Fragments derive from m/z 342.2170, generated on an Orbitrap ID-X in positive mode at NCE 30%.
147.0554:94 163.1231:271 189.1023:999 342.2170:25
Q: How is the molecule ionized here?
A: [M+H]+
Q: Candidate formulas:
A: C20H27N3O2 (-1.8 ppm), C11H29FN7O2P (-2.1 ppm), C13H24FN9O (+2.8 ppm); 14 CHNOPSFCl formulas within 5 ppm
Q: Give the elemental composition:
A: C20H27N3O2
Q: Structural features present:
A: aniline nitrogen, urea, benzene ring, pyrrolidine
Q: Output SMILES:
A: O=C(Nc1ccccc1N1CCCC1)NC1C2CCOC2C12CCC2
